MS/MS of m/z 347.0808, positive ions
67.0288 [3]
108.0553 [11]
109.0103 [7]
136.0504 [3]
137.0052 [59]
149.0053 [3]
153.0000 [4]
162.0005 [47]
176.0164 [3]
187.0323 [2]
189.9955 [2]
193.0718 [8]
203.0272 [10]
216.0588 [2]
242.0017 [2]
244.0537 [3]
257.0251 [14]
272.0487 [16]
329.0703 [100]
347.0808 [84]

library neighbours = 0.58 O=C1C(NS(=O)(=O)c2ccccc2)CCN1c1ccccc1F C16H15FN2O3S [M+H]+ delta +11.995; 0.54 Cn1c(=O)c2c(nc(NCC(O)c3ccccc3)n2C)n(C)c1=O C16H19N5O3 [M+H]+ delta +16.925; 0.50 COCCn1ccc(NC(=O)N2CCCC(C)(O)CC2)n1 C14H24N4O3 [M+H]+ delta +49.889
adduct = [M+H]+
formula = C15H14N4O4S
neutral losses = H2O (water) to 329.0703
rdbe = 11
smiles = Cn1c(=O)c2nc(Sc3ccccc3C(=O)O)n(C)c2n(C)c1=O
instrument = Orbitrap ID-X
collision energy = merged NCE 15/20/60
